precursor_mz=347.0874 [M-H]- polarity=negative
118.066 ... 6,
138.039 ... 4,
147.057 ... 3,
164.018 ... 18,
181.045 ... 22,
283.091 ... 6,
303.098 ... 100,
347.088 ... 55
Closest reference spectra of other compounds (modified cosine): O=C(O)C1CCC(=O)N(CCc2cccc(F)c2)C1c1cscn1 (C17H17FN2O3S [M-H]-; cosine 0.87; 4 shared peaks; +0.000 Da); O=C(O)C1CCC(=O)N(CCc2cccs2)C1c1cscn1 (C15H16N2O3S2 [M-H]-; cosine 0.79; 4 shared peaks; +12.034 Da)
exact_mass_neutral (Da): 348.0944
Q: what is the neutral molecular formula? C17H17FN2O3S
What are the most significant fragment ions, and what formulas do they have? 303.098 C16H16FN2OS-, 283.091 C16H15N2OS-, 164.018 C8H6NOS-
From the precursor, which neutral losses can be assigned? CO2 (carbon dioxide) to 303.098
Assigned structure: O=C(O)C1CCC(=O)N(CCc2ccccc2F)C1c1cscn1
Can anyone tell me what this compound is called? 1-[2-(2-fluorophenyl)ethyl]-6-oxo-2-(1,3-thiazol-4-yl)piperidine-3-carboxylic acid
Instrument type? Bruker timsTOF Pro 2
Energy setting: 20 eV
CCS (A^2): 177.3
